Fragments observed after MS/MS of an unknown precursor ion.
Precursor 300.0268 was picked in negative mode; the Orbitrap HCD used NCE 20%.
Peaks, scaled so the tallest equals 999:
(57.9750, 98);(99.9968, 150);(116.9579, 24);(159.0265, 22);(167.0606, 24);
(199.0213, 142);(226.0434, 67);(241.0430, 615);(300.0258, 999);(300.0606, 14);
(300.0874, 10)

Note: [M-H]- assumed; M = 300.0268 + 1.0073 = 301.0341 Da.
Note: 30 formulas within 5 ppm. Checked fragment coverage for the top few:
C13H13ClFNO2S +0.4 ppm, 98%
C14H11N3OS2 -0.9 ppm, 100%
C12H13FNO3PS +1.0 ppm, 98%
C8H10F3N3O4S -1.1 ppm, 96%
C9H14F2NO4PS -2.8 ppm, 98%
Given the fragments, C14H11N3OS2 is the most plausible formula (-0.9 ppm; RDBE 11).
Product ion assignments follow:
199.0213 C12H7OS-, loss of C2H3N3S
99.9968 C2H2N3S-, loss of C12H8OS
57.9750 CNS-, loss of C13H10N2OS
Observed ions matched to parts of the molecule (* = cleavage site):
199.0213 *C(=O)CSc1ccc2ccccc2c1
99.9968 *Nc1nncs1
Record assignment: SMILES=O=C(CSc1ccc2ccccc2c1)Nc1nncs1; formula=C14H11N3OS2
